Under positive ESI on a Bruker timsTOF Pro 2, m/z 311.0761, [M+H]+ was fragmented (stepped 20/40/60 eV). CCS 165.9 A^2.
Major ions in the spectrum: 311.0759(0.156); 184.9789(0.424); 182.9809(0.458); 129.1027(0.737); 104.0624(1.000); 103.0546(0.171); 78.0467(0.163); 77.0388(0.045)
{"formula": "C14H19BrN2O", "smiles": "CC(NC(=O)NC1CCCC1)c1ccc(Br)cc1"}
